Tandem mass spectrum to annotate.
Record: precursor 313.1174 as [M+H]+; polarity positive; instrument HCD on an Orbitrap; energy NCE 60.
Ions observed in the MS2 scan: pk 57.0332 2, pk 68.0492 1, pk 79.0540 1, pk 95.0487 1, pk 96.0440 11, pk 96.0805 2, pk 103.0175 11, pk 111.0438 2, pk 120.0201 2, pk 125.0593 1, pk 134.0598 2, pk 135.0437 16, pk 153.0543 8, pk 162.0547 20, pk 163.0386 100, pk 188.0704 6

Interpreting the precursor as [M+H]+ gives M = 313.1174 - 1.0073, i.e. 312.1101 Da.
Considering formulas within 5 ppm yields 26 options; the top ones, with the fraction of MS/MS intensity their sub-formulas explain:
C11H17N6O3P +0.5 ppm, 100%
C10H13FN8O3 +2.1 ppm, 100%
C17H16N2O4 -2.8 ppm, 100%
C8H18FN6O4P -3.2 ppm, 84%
Candidate C17H16N2O4 preferred (-2.8 ppm, RDBE 11); candidates such as C11H17N6O3P achieve the same coverage only with more heteroatom kinds.
Working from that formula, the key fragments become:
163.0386 C9H7O3+, loss of C8H10N2O
162.0547 C9H8NO2+, loss of C8H9NO2
135.0437 C8H7O2+, loss of C9H10N2O2
103.0175 C7H3O+, loss of C10H14N2O3
96.0440 C5H6NO+, loss of C12H11NO3
Annotated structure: methyl 4-[3-(pyridin-3-yloxy)azetidine-1-carbonyl]benzoate (C17H16N2O4), COC(=O)c1ccc(C(=O)N2CC(Oc3cccnc3)C2)cc1
